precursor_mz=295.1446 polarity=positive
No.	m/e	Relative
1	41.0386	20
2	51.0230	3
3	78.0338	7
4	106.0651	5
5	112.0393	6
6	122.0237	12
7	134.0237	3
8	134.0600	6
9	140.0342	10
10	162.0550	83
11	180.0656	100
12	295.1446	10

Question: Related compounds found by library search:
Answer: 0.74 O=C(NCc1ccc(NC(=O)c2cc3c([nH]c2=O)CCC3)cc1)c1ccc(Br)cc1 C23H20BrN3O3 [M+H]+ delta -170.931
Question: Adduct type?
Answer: [M+H]+
Question: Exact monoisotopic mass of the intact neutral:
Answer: 294.1368
Question: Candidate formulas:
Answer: C11H18N8S (-0.6 ppm), C13H21F3N2S (-1.5 ppm), C18H18N2O2 (+1.7 ppm), C8H19FN8OS (-4.5 ppm); 15 CHNOPSFCl formulas within 5 ppm
Question: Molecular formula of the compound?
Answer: C18H18N2O2
Question: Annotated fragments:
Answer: 162.0550 C9H8NO2+, 122.0237 C6H4NO2+, 41.0386 C3H5+
Question: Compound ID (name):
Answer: 1-cyclopropyl-3-(3-methyl-2,3-dihydro-1H-indole-1-carbonyl)-1,2-dihydropyridin-2-one
Question: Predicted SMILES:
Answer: CC1CN(C(=O)c2cccn(C3CC3)c2=O)c2ccccc21
Question: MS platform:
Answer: Orbitrap ID-X, MSn scans merged into one pseudo-MS2
Question: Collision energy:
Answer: stepped or merged NCE 20/30/40/60
